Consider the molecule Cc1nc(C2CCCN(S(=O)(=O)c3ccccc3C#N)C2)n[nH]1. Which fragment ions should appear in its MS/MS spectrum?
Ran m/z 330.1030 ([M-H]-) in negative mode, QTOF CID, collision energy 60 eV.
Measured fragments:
**large (>30%)** 102.036 [C7H4N-]	117.046 [C7H5N2-]
**medium (5-30%)** 95.049	96.057 [C4H6N3-]	108.056 [C5H6N3-]
**small (<5%)** 65.014 [C3HN2-]	65.017	77.967 [NO2S-]	118.033 [C4H8NOS-]	120.045	121.064	136.090
